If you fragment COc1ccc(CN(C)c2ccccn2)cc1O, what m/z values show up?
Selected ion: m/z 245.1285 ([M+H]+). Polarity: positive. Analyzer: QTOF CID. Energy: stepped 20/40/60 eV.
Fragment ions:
ProductMz;Relative [%];assignment
94.0426;21;C6H6O+
121.0769;8;C7H9N2+
122.0371;20;C7H6O2+
137.0608;100;C8H9O2+
245.1293;5;C14H17N2O2+
